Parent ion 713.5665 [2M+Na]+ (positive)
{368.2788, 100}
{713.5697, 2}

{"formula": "C20H35N5", "precursor_ion": "C40H70N10Na+", "fragments": "368.2788 C20H35N5Na+", "instrument": "Bruker timsTOF Pro 2", "collision_energy": "20/40/60 eV combined", "ccs": "287.5"}
